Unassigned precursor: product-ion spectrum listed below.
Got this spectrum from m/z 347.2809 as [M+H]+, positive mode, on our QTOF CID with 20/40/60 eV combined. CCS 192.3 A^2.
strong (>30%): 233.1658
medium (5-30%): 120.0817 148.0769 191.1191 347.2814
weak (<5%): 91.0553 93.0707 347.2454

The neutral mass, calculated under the [M+H]+ assumption, is 347.2809 - 1.0073 = 346.2736 Da.
10 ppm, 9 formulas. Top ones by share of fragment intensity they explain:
C20H34N4O +1.0 ppm, 100%
C20H42S2 +2.4 ppm, 0%
C19H38O5 +4.9 ppm, 0%
C13H31FN10 +5.5 ppm, 80%
C13H31FN10 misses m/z 148.0769; C20H34N4O gets it as C9H10NO+.
Formula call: C20H34N4O | +1.0 ppm | RDBE 6
The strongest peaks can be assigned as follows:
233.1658 C14H21N2O+, loss of C6H14N2
191.1191 C11H15N2O+, loss of C9H20N2
148.0769 C9H10NO+, loss of C11H25N3
120.0817 C8H10N+, loss of C12H25N3O
Answer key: 6-ethyl-N-[2-(4-ethylpiperazin-1-yl)ethyl]-2-methyl-N-propylpyridine-3-carboxamide (C20H34N4O); SMILES N1(CCN(CCC)C(=O)c2ccc(CC)nc2C)CCN(CC)CC1
